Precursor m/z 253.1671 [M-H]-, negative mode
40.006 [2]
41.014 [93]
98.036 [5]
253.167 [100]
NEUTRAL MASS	254.1743
FORMULA	C12H22N4O2
PRECURSOR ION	C12H21N4O2-
FRAGMENTS	98.036 C3H4N3O-
RDBE	4
SMILES	CCCCC(CC)CNC(=O)c1nn(C)c(=O)[nH]1
INSTRUMENT	Orbitrap ID-X
COLLISION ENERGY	merged NCE 20/30/60
